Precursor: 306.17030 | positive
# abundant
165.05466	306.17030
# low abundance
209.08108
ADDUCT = [M+H]+
NEUTRAL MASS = 305.1627
FORMULA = C17H23NO4
FRAGMENTS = 165.05466 C9H9O3+
SMILES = COc1ccc(C(=O)N2CCOC3CCCCC32)cc1OC
INSTRUMENT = Orbitrap ID-X
COLLISION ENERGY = 20% (normalized)
